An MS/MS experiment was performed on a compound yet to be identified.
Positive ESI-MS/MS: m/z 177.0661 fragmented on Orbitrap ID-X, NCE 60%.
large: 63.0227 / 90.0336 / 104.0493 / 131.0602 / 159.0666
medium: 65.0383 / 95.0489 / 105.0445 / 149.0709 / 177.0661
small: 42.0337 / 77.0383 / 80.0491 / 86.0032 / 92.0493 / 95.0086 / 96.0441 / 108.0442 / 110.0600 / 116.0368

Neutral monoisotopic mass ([M+H]+): 177.0661 - 1.0073 = 176.0588 Da
Unambiguously C9H8N2O2: the only formula within 5 ppm (+1.4 ppm, RDBE 7).
Working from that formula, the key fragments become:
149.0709 C8H9N2O+, loss of carbon monoxide (CO)
131.0602 C8H7N2+, loss of formic acid (or H2O + CO) (CH2O2)
77.0383 C6H5+, loss of C3H4N2O2; phenyl
Pretty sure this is Cc1nc2c(C(=O)O)cccc2[nH]1 - formula checks out as C9H8N2O2.
